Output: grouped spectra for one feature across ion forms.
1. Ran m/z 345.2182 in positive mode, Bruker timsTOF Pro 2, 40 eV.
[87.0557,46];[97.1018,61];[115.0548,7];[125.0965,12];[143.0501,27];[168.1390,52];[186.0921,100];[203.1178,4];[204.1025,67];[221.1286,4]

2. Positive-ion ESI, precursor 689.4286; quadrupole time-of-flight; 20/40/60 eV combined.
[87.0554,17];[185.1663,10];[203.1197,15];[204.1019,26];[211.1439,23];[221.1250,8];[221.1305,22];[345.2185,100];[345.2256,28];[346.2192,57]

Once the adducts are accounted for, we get 344.2109 from 345.2182 as [M+H]+, 344.2107 from 689.4286 as [2M+H]+.
Formula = C20H28N2O3
Fragments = from the [M+H]+ precursor, 204.1025 C12H14NO2+, 186.0921 C12H12NO+, 168.1390 C10H18NO+, 97.1018 C7H13+, 87.0557 C3H7N2O+
Smiles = O=C(CC1CCCCC1)NCCNC(=O)C1(O)Cc2ccccc2C1
